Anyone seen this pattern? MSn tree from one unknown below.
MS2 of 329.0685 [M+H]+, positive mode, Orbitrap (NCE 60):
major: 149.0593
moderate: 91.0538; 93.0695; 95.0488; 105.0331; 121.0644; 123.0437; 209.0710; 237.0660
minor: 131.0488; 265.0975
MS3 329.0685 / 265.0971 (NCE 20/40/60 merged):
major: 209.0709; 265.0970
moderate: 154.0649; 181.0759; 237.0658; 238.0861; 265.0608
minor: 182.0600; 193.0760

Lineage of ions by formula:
C17H14ClN2O3+, minus CHClO gives C16H13N2O2+
Neutral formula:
C17H13ClN2O3
Tentative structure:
O=C(Cn1c(Cl)nc2ccccc21)c1ccc2c(c1)OCCO2
